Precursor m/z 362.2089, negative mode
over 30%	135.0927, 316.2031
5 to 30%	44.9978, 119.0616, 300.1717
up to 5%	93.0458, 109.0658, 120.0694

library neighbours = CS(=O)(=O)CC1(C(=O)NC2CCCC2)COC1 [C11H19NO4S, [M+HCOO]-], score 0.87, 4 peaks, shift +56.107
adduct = [M+HCOO]-
neutral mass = 317.2103
formula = C18H27N3O2
fragments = 316.2031 C18H26N3O2-, 135.0927 C8H11N2-, 119.0616 C7H7N2-
smiles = CC(C)c1cncc(NC(=O)C2CCC(C(=O)N(C)C)CC2)c1
instrument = Orbitrap ID-X, MSn scans merged into one pseudo-MS2
collision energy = merged NCE 15/20/40/60
